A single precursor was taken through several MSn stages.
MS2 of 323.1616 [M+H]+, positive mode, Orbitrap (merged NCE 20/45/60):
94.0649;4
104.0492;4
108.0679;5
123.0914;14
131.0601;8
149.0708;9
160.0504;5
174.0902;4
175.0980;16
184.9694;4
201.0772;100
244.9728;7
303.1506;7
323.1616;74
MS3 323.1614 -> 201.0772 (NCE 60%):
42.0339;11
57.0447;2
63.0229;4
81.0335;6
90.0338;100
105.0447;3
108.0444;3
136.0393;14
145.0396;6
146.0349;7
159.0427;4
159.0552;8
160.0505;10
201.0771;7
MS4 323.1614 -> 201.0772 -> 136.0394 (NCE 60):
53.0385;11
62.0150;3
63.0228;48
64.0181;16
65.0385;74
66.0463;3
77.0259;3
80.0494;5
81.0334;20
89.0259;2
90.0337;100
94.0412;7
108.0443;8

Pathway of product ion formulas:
C17H19N6O+ -(C7H10N2)-> C10H9N4O+
formula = C17H18N6O
smiles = CC(C)c1ncncc1C(=O)Nc1cccc(-c2nncn2C)c1
